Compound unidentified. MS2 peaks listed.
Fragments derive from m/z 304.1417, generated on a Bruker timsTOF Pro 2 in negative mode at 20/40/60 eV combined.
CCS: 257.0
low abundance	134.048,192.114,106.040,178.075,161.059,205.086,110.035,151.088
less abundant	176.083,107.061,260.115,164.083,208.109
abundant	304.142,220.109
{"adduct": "[M-H]-", "formula": "C14H19N5O3", "smiles": "Cc1noc(CN(C)C(=O)c2n[nH]c3c2CC(C)OC3C)n1"}
